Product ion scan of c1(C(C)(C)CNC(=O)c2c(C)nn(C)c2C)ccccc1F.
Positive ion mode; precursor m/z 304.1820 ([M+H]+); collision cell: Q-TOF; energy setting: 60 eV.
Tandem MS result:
ABUNDANT (over 30%): m/z 109.0452 [C7H6F+], 110.0842 [C6H10N2+], 137.0713 [C7H9N2O+]
LESS ABUNDANT (5 to 30%): m/z 111.0917 [C6H11N2+], 83.0296, 109.0765 [C6H9N2+], 94.0654 [C6H8N+], 103.0546 [C8H7+]
Collision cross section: 175.2
